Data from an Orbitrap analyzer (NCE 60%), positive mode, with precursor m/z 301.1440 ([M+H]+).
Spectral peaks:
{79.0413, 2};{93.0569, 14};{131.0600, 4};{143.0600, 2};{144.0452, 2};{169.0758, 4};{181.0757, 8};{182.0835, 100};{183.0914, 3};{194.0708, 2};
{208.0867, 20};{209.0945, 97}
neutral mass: 300.1375
precursor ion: C19H17N4+
fragments: 209.0945 C13H11N3+; 208.0867 C13H10N3+; 182.0835 C12H10N2+; 181.0757 C12H9N2+; 93.0569 C6H7N+
formula: C19H16N4
rdbe: 14
groups: aniline nitrogen; benzene ring; pyridine; imidazole
smiles: c1cncc(CNc2ccc(-c3cn4ccccc4n3)cc2)c1
name: 4-{imidazo[1,2-a]pyridin-2-yl}-N-[(pyridin-3-yl)methyl]aniline
